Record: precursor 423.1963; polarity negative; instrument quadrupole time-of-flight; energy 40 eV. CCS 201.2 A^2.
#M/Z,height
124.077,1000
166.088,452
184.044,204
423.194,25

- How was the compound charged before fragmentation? [M-H]-
- Which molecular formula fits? C21H32N2O5S
- Main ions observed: 184.044 C8H10NO2S-, 166.088 C9H12NO2-, 124.077 C7H10NO-
- Assigned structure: Cc1ccc(C)c(S(=O)(=O)NCCC(=O)N2CCCC(CC(=O)OC(C)C)C2)c1
- What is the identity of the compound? propan-2-yl 2-{1-[3-(2,5-dimethylbenzenesulfonamido)propanoyl]piperidin-3-yl}acetate
